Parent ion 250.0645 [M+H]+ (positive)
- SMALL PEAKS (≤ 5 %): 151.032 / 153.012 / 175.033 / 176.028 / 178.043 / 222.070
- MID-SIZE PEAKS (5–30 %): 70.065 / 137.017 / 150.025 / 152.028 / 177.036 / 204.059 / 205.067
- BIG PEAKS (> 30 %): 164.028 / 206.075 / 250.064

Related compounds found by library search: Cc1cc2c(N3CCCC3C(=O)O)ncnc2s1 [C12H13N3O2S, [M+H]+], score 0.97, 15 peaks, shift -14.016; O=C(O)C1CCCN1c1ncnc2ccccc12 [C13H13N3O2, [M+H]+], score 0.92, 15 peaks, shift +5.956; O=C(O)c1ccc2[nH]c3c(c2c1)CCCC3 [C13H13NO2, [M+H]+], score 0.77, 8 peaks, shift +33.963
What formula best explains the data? C11H11N3O2S
Formula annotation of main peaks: 206.075 C10H12N3S+; 204.059 C10H10N3S+; 177.036 C8H7N3S+; 164.028 C7H6N3S+; 137.017 C6H5N2S+
Proposed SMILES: O=C(O)C1CCCN1c1ncnc2sccc12
Instrument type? Orbitrap ID-X
CE: NCE 45%
